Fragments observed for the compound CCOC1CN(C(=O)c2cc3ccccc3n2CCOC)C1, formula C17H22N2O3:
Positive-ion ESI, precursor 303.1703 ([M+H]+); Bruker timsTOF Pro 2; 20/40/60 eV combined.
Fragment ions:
'91.0545': 6
'115.0548': 46 C9H7+
'128.0713': 36 C6H10NO2+
'128.1074': 8
'130.0657': 13 C9H8N+
'140.0500': 6 C10H6N+
'142.0657': 28 C10H8N+
'144.0449': 7 C9H6NO+
'144.0808': 9 C10H10N+
'170.0610': 100 C11H8NO+
'174.0920': 18 C11H12NO+
'199.0874': 37 C12H11N2O+
'202.0872': 100 C12H12NO2+
'271.1447': 89 C16H19N2O2+
'303.1710': 63 C17H23N2O3+
